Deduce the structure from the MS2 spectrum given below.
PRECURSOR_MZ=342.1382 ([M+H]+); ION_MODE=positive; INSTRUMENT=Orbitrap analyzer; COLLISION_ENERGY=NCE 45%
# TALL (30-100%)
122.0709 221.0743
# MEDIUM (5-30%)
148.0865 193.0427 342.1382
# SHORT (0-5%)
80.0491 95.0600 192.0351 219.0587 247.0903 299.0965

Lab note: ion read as [M+H]+, so M = 342.1382 - 1.0073 = 341.1309 Da.
Mass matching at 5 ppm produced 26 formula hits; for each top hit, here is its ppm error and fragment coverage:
C17H19N5OS -0.3 ppm, 100%
C16H21ClFN3O2 +0.9 ppm, 98%
C14H20FN5O2S -3.7 ppm, 100%
C12H14F3N9 -4.4 ppm, 92%
Tie-break: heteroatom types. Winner C17H19N5OS (-0.3 ppm, RDBE 11); runner-up C14H20FN5O2S needs more element kinds.
Key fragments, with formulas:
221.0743 C11H13N2OS+, loss of C6H7N3
193.0427 C9H9N2OS+, loss of C8H11N3
148.0865 C8H10N3+, loss of C9H10N2OS
122.0709 C6H8N3+, loss of C11H12N2OS
Suggested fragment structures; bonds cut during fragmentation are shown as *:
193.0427 *N(*)c1nc2ccc(OCC)cc2s1
148.0865 *CCN(CC*)c1ncccn1
The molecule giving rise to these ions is CCOc1ccc2nc(N3CCN(c4ncccn4)CC3)sc2c1 (C17H19N5OS).
